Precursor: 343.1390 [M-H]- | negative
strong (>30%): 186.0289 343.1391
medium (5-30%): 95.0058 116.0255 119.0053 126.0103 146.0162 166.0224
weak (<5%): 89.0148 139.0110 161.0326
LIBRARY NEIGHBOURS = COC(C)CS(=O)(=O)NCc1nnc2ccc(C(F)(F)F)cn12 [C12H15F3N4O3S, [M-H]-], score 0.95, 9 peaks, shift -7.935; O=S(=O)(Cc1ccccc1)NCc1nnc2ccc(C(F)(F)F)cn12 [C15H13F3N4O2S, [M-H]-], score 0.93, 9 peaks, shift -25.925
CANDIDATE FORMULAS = C15H19F3N4O2 (+0.8 ppm), C13H30ClN2O2PS (+2.5 ppm), C16H28Cl2F2O (-6.5 ppm), C14H25N4O2PS (+7.8 ppm); 64 CHNOPSFCl formulas within 10 ppm
FORMULA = C15H19F3N4O2
FRAGMENTS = 186.0289 C7H3F3N3-; 166.0224 C7H2F2N3-; 146.0162 C7HFN3-; 116.0255 C6H2N3-
SMILES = CCC(C)C(OC)C(=O)NCc1nnc2ccc(C(F)(F)F)cn12
INSTRUMENT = Bruker timsTOF Pro 2
COLLISION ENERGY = stepped 20/40/60 eV
CCS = 173.8
